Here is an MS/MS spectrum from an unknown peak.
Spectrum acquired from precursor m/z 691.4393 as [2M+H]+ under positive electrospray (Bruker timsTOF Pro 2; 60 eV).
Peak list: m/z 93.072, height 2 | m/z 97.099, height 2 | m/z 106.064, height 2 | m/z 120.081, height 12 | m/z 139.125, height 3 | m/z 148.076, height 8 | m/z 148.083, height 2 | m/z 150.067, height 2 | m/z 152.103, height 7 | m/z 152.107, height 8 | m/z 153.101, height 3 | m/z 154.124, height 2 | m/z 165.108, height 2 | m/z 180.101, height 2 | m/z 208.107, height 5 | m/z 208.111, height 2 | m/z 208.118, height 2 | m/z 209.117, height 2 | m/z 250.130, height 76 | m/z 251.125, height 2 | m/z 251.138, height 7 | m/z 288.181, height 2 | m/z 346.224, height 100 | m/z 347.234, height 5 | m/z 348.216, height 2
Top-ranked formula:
C18H27N5O2
What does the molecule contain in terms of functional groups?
methoxy
What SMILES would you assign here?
COCCn1nnc2c1CC(c1nc(C(C)(C)C3CCC3)no1)CC2
